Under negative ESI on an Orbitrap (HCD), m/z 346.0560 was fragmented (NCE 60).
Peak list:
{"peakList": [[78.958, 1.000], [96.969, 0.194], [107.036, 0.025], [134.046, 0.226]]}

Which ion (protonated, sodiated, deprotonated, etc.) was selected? [M-H]-. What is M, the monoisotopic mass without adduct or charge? 347.0631. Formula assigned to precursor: C10H13N5O7P-. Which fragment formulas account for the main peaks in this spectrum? 96.969 H2O4P-, 78.958 O3P-. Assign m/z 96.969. H2O4P-. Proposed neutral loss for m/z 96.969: C10H11N5O3. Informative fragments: 96.969 = dihydrogen phosphate; 78.958 = metaphosphate. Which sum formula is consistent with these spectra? C10H14N5O7P. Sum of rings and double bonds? 7. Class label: Purine ribonucleotides. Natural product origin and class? Carbohydrates > Nucleosides. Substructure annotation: alcohol; phosphate; imidazole; pyrimidine. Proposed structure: Nc1ncnc2c1ncn2C1OC(COP(=O)(O)O)C(O)C1O. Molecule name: 5'-adenylic acid. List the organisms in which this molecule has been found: Homo sapiens, Caenorhabditis elegans, Phaseolus vulgaris, among others.
